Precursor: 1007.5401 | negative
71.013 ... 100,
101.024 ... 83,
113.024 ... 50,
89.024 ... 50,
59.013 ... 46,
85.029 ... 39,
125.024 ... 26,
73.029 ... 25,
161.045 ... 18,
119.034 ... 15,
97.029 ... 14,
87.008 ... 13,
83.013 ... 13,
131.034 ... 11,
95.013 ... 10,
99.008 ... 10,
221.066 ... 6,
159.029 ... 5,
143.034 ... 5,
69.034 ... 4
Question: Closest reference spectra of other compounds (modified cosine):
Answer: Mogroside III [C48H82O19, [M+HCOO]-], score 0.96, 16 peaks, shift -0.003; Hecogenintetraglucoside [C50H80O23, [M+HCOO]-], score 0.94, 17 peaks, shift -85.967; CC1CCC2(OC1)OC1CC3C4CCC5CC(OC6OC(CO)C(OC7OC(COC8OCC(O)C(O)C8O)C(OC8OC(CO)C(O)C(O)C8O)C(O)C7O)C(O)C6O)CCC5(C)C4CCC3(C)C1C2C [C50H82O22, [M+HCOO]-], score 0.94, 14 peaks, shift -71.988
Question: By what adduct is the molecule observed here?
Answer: [M+HCOO]-
Question: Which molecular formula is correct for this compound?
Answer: C48H82O19
Question: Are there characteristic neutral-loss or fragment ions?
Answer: 113.024 = hexuronic-acid or hexose ring fragment; 59.013 = acetate or sugar cross-ring ion
Question: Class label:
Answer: Steroids and steroid derivatives
Question: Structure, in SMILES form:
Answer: CC(CCC(OC1OC(COC2OC(CO)C(O)C(O)C2O)C(O)C(O)C1OC1OC(CO)C(O)C(O)C1O)C(C)(C)O)C1CCC2(C)C3CC=C4C(CCC(O)C4(C)C)C3(C)C(O)CC12C
Question: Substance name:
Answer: Mogroside III A1
Question: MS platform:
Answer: Orbitrap ID-X
Question: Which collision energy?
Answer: stepped or merged NCE 15/20/60
